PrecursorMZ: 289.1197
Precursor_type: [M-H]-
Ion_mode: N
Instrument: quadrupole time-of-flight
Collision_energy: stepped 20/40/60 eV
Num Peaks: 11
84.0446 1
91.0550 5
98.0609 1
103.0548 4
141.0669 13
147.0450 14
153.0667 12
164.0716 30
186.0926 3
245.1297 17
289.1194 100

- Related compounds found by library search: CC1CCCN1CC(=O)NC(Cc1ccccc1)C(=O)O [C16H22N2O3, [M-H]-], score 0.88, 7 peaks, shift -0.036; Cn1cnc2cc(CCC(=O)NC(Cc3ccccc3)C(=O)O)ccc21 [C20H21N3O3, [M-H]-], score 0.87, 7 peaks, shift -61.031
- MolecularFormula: C15H18N2O4
- What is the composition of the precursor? C15H17N2O4-
- Equivalents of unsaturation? 8
- What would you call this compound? 2-[2-(2-oxopyrrolidin-1-yl)acetamido]-3-phenylpropanoic acid
- Tentative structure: O=C(CN1CCCC1=O)NC(Cc1ccccc1)C(=O)O
